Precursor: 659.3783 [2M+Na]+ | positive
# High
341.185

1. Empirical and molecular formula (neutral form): C18H26N2O3
2. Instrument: Bruker timsTOF Pro 2
3. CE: 60 eV
4. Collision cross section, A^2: 261.4
